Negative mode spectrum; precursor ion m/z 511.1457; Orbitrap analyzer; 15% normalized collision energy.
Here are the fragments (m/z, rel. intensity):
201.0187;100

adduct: [M+HCOO]-
candidate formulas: C22H26O11 (0.0 ppm), C16H33ClFN2O6PS (+1.2 ppm), C24H20F2N4O4 (+4.8 ppm), C18H25F3N4O5S (-4.9 ppm), C23H25ClF6O (-5.0 ppm); 158 CHNOPSFCl formulas within 5 ppm
formula: C22H26O11
precursor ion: C23H27O13-
fragments: 201.0187 C11H5O4-
class: Coumarins and derivatives / Furanocoumarins
smiles: CC(C)(OC1OC(CO)C(O)C(O)C1O)C(O)COc1c2ccoc2cc2oc(=O)ccc12
reported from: Prangos pabularia
